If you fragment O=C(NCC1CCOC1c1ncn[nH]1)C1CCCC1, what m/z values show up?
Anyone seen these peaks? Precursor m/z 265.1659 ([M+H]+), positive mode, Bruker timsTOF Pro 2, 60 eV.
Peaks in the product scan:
#1 69.0699  81 (C5H9+)
#2 78.0337  48 (C5H4N+)
#3 82.0398  23 (C3H4N3+)
#4 83.0488  53 (C5H7O+)
#5 95.0606  34
#6 122.0714  100 (C6H8N3+)
#7 134.0710  22 (C7H8N3+)
#8 152.0824  40 (C7H10N3O+)
CCS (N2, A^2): 162.0
